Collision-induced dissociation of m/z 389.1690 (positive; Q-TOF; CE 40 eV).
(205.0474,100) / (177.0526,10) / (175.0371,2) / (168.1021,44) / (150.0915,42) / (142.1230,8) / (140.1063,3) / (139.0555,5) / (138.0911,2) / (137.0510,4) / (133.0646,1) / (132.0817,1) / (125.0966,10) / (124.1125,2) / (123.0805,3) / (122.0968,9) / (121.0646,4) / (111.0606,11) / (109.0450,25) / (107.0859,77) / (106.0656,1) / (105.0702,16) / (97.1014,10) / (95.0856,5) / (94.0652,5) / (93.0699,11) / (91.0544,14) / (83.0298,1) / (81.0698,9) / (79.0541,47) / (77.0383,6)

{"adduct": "[M+H]+", "candidate_formulas": "C18H23F3N2O4 (+1.9 ppm), C22H29O2PS (-2.2 ppm), C12H24F3N6O3P (+4.5 ppm), C11H26FN6O6P (-4.7 ppm); 109 CHNOPSFCl formulas within 10 ppm", "formula": "C18H23F3N2O4", "groups": "alcohol, methoxy, urea, benzene ring, piperidine, trifluoromethyl", "smiles": "COc1cccc(OC(F)(F)F)c1CNC(=O)N1CC2CCC1C(CO)C2"}
